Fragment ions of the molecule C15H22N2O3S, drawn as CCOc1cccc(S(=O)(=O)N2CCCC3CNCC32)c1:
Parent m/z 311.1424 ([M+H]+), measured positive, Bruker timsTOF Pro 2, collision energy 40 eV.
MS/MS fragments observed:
INTENSE (above 30% of base peak)	121.0651 [C8H9O+] 96.0811 [C6H10N+] 95.0732 [C6H9N+] 84.0812 [C5H10N+] 109.0889 [C7H11N+] 94.0656 [C6H8N+]
MODERATE (5-30%)	108.0813 [C7H10N+] 294.1164 [C15H20NO3S+]
CCS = 175.0
